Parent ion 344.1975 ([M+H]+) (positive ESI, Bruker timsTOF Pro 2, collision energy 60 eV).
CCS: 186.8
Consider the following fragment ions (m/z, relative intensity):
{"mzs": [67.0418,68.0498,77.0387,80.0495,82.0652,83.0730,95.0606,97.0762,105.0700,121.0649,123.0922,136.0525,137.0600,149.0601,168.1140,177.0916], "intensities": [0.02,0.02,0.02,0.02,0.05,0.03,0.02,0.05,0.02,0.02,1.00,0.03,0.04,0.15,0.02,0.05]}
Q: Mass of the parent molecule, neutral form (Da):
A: 343.1896
Q: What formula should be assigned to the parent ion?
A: C19H26N3O3+
Q: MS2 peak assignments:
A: 149.0601 C9H9O2+, 123.0922 C7H11N2+, 97.0762 C5H9N2+
Q: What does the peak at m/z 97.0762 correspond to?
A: C5H9N2+
Q: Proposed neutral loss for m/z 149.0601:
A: C10H17N3O
Q: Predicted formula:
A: C19H25N3O3
Q: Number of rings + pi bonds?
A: 9
Q: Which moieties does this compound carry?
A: amide; benzene ring; pyrazole
Q: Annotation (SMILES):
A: Cc1n[nH]c(C)c1C(C)C(=O)NC(C)(C)c1ccc2c(c1)OCCO2
